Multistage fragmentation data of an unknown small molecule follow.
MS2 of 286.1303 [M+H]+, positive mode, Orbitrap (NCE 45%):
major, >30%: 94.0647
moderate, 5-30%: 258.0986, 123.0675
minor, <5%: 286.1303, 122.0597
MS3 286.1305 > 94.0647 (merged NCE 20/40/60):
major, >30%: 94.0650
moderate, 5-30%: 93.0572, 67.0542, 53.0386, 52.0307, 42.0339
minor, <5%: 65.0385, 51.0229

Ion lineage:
C14H16N5O2+ -(C8H8N4O2)-> C6H8N+
Q: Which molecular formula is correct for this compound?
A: C14H15N5O2
Q: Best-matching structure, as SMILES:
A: c1cn(C)c(=O)cc1Cn1cnc2cnn(CC)c2c1=O
